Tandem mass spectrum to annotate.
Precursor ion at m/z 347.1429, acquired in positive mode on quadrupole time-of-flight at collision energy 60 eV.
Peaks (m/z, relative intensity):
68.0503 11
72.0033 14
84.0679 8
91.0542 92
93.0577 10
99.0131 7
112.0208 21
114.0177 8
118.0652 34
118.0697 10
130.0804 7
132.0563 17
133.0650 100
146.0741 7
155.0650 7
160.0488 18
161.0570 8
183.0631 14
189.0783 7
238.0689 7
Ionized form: [M+H]+. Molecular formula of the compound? C18H22N2O3S. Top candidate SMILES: CCN(CC(C)C(=O)O)C(=O)c1sc(Cc2ccccc2)nc1C.
